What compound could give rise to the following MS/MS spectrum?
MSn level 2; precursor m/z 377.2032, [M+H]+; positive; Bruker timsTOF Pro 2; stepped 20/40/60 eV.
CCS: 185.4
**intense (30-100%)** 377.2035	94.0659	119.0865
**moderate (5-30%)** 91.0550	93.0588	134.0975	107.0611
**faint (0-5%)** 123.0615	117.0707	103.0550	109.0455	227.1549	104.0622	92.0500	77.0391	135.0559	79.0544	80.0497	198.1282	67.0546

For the [M+H]+ case the neutral comes to 377.2032 - 1.0073 = 376.1959 Da.
Of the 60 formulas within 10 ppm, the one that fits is C24H25FN2O (+2.2 ppm, RDBE 13).
Reading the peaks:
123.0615 C8H8F+, loss of C16H18N2O
109.0455 C7H6F+, loss of C17H20N2O; fluorobenzyl
Give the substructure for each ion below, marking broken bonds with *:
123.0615 *CCc1ccccc1F
109.0455 *Cc1ccccc1F
Structure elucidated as C(Cc1ccccc1F)C(=O)N(Cc1ccc(CC)cc1)Cc1cccnc1; its formula is C24H25FN2O.
